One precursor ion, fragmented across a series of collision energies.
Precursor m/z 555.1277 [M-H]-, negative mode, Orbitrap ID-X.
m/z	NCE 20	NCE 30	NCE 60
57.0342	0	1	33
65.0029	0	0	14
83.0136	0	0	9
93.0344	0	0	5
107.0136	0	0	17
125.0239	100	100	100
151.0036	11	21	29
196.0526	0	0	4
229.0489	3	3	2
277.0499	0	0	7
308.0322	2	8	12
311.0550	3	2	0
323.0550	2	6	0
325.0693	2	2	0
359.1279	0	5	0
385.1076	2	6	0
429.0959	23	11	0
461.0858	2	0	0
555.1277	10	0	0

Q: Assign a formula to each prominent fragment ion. 429.0959 C25H17O7-, 308.0322 C17H8O6-, 151.0036 C7H3O4-, 125.0239 C6H5O3-, 107.0136 C6H3O2-, 65.0029 C4HO-, 57.0342 C3H5O-. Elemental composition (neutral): C31H24O10. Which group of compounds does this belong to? Phenylpropanoids and polyketides > Flavonoids > Biflavonoids and polyflavonoids. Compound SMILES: COc1ccc(C2Oc3cc(O)cc(O)c3C(=O)C2C2C(=O)c3c(O)cc(O)cc3OC2c2ccc(O)cc2)cc1. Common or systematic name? Sikokianin C.
